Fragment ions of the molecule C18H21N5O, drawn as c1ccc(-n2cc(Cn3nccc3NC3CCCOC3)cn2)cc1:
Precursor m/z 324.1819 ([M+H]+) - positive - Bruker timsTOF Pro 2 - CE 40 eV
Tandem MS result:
<pre>
157.0771 = 999 C10H9N2+
130.0658 = 87
128.0505 = 84 C9H6N+
117.0579 = 34
156.0688 = 30 C10H8N2+
142.0529 = 23 C9H6N2+
</pre>
CCS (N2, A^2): 180.8
